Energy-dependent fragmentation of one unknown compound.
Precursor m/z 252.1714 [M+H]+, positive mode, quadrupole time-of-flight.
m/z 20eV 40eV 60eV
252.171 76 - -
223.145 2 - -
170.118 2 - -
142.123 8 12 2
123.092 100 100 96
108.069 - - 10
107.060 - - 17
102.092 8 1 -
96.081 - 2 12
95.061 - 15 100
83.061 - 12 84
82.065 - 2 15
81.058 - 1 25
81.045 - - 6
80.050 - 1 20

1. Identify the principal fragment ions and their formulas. 142.123 C8H16NO+, 123.092 C7H11N2+, 108.069 C6H8N2+, 107.060 C6H7N2+, 96.081 C6H10N+, 83.061 C4H7N2+, 82.065 C5H8N+, 81.058 C5H7N+
2. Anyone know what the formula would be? C13H21N3O2
3. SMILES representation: Cn1cc(C(C)(C)C(=O)N2CC(C)(CO)C2)cn1
